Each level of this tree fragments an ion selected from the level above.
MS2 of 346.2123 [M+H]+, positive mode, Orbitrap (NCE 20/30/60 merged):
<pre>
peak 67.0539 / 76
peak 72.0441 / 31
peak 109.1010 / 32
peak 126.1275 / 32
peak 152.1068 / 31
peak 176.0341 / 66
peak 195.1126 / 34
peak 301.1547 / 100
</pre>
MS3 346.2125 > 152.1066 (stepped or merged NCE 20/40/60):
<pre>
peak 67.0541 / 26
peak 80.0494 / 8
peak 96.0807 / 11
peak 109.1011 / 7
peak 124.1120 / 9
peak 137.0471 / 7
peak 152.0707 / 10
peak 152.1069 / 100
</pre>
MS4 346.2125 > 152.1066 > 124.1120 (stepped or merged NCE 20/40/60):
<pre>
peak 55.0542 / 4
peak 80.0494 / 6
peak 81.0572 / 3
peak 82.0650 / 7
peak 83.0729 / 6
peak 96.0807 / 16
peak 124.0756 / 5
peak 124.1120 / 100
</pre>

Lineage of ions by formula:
C19H28N3O3+ -(C10H14N2O2)-> C9H14NO+ -(CO)-> C8H14N+
FORMULA	C19H27N3O3
SMILES	COc1ccc(C(=O)N(C)C)cc1NC(=O)N1CCCC1C1CCC1
